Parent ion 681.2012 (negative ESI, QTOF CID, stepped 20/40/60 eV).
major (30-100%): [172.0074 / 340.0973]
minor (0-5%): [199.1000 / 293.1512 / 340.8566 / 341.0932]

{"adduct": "[2M-H]-", "formula": "C14H19N3O5S", "fragments": "340.0973 C14H18N3O5S-, 172.0074 C6H6NO3S-", "groups": "amide, lactam, sulfonamide, benzene ring", "smiles": "NS(=O)(=O)c1ccc(OCC(=O)NC2CCCCNC2=O)cc1"}
